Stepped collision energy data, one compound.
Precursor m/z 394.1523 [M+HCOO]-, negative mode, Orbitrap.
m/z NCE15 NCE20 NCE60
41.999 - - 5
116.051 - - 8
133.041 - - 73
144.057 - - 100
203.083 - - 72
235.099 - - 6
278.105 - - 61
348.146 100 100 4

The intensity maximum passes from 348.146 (C19H18N5O2-) at low energy to 144.057 (C8H6N3-) at high energy.
1. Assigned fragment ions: 348.146 C19H18N5O2-, 278.105 C15H12N5O-, 203.083 C11H11N2O2-, 144.057 C8H6N3-, 133.041 C7H5N2O-
2. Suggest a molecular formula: C19H19N5O2
3. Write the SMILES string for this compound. CC(C)C(=O)Nc1cccc(NC(=O)c2cccc(-c3ncn[nH]3)c2)c1
